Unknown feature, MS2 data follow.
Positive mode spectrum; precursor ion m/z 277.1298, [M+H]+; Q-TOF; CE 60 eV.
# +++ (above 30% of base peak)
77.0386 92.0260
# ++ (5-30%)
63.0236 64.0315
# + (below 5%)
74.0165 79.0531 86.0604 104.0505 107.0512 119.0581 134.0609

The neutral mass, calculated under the [M+H]+ assumption, is 277.1298 - 1.0073 = 276.1225 Da.
Of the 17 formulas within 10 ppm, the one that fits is C13H16N4O3 (+1.0 ppm, RDBE 8).
Fragment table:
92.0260 C4H2N3+, loss of C9H15NO3
77.0386 C6H5+, loss of C7H12N4O3; phenyl
64.0315 C5H4+, loss of C8H13N4O3
63.0236 C5H3+, loss of C8H14N4O3
Structural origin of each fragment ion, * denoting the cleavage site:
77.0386 *c1cccc(*)c1
Which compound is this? N-ethyl-2-{[3-(3-methoxyphenyl)-1,2,4-oxadiazol-5-yl]amino}acetamide, C13H16N4O3, SMILES CCNC(=O)CNc1nc(-c2cccc(OC)c2)no1.
